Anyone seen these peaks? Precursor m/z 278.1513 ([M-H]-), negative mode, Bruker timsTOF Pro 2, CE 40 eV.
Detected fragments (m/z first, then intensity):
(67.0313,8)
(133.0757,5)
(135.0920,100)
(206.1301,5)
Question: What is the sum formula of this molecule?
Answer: C14H21N3O3
Question: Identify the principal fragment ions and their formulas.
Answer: 206.1301 C11H16N3O-, 135.0920 C8H11N2-, 67.0313 C3H3N2-
Question: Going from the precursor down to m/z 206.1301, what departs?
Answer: C3H4O2
Question: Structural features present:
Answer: carboxylic acid; amide; pyrazole
Question: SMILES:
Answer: CCN(CCC(=O)O)C(=O)c1ccn(C2CCCC2)n1
